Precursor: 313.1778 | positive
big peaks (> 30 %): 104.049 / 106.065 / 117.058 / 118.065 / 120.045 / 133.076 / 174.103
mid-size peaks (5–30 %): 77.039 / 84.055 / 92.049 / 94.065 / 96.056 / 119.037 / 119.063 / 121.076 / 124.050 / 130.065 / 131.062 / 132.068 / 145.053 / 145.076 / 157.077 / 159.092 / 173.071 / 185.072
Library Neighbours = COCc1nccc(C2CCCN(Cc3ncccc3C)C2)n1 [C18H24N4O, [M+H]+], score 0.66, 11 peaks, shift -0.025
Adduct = [M+H]+
Formula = C16H20N6O
Fragments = 118.065 C8H8N+, 106.065 C7H8N+, 104.049 C7H6N+
Smiles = CC(C)(C)c1nnnn1CC(=O)N(CCC#N)c1ccccc1
Instrument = Bruker timsTOF Pro 2
Collision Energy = 40 eV
Ccs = 175.7
